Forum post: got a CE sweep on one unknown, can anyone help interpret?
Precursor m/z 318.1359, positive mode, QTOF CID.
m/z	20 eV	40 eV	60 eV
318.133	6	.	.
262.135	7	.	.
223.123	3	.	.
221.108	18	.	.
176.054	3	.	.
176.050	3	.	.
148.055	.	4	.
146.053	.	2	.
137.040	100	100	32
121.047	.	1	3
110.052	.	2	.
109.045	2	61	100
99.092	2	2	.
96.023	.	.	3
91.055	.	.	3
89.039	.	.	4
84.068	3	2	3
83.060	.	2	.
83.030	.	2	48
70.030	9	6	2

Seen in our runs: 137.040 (C8H6FO+) tops the low-energy scan, 109.045 (C7H6F+) tops the high-energy scan.
adduct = [M+H]+
fragments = 221.108 C12H14FN2O+, 137.040 C8H6FO+, 109.045 C7H6F+
formula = C15H16FN5O2
smiles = c1cc(C(=O)N2CCN(C(=O)c3c[nH]nn3)CC2)cc(F)c1C
